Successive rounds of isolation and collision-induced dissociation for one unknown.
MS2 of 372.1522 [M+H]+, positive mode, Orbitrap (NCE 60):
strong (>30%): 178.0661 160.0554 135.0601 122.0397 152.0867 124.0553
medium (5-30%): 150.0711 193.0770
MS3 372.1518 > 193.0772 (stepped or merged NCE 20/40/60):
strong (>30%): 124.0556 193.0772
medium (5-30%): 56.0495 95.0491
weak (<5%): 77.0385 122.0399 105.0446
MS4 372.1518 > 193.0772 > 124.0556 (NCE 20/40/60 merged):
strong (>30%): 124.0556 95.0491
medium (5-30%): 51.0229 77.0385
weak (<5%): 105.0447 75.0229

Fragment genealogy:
C20H20F2N3O2+ -(C10H10FNO)-> C10H10FN2O+ -(C3H3NO)-> C7H7FN+
FORMULA	C20H19F2N3O2
NAME	6-fluoro-N-[1-(2-fluorophenyl)-2-oxopyrrolidin-3-yl]-1,2,3,4-tetrahydroisoquinoline-2-carboxamide
SMILES	O=C(NC1CCN(c2ccccc2F)C1=O)N1CCc2cc(F)ccc2C1
